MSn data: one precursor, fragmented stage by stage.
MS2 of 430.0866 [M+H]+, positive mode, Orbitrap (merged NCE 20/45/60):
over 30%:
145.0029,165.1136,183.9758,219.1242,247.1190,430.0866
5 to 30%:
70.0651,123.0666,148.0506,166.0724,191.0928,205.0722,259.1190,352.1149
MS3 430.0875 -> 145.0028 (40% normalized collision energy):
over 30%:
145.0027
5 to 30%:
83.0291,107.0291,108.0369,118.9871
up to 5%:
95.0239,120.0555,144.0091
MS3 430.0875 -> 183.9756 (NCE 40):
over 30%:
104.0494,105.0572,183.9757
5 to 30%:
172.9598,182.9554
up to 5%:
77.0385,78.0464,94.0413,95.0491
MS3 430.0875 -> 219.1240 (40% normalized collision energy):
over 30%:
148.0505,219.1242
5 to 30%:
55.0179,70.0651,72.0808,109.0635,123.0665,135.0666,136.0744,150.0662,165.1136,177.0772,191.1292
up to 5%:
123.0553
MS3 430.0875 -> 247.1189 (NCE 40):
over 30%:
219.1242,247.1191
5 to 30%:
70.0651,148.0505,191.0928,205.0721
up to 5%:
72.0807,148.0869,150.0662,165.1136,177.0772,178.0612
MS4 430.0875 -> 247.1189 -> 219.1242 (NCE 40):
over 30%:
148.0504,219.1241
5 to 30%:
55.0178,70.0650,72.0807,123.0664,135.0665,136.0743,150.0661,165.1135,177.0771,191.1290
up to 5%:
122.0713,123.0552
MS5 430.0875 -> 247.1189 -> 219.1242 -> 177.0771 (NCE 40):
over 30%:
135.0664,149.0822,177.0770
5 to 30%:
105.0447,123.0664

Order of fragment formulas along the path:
C19H21BrN5O2+ -(C12H14N4O2)-> C7H7BrN+
C19H21BrN5O2+ -(C8H6BrNO)-> C11H15N4O+
C19H21BrN5O2+ -(C7H6BrN)-> C12H15N4O2+ -(CO)-> C11H15N4O+ -(C3H6)-> C8H9N4O+
Formula	C19H20BrN5O2
Smiles	O=C(Nc1cncnc1N1CCCC1)C1CC(=O)N(c2cccc(Br)c2)C1
